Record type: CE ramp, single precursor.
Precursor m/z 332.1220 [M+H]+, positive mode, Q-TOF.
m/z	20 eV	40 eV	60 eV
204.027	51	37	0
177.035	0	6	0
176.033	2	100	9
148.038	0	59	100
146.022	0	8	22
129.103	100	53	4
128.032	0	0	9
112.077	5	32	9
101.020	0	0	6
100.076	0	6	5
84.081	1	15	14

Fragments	204.027 C8H5F3NO2+; 176.033 C7H5F3NO+; 146.022 C6H3F3N+; 129.103 C6H13N2O+; 112.077 C6H10NO+; 84.081 C5H10N+
Formula	C14H16F3N3O3
Smiles	NC(=O)C1CCCN(C(=O)Cn2cc(C(F)(F)F)ccc2=O)C1
